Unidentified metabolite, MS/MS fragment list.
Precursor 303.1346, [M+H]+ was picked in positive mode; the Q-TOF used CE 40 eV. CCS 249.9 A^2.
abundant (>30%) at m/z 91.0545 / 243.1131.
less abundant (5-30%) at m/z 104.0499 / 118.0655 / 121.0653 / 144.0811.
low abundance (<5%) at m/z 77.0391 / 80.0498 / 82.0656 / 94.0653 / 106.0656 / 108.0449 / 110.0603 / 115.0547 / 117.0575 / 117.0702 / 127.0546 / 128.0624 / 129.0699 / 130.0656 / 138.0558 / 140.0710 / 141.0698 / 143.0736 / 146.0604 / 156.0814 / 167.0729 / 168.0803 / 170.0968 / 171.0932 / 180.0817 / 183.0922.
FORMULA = C16H18N2O4
SMILES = COC(C(=O)N1CC(c2cc(CO)on2)C1)c1ccccc1
